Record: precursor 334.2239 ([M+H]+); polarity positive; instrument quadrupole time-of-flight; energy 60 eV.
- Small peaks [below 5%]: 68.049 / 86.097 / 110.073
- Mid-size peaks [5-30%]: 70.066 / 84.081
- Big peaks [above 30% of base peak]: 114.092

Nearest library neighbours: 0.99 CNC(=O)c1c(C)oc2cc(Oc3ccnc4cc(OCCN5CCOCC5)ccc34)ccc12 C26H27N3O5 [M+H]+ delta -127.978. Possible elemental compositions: C17H27N5O2 (+0.4 ppm), C14H28FN5O3 (-3.0 ppm), C16H31NO6 (+4.5 ppm), C15H32N3O3P (-4.5 ppm), C14H31N5O2S (-9.7 ppm); 11 CHNOPSFCl formulas within 10 ppm. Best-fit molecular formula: C17H27N5O2. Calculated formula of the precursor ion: C17H28N5O2+. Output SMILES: Cc1ccc(NC2CCN(C(=O)C(C)N3CCOCC3)CC2)nn1.
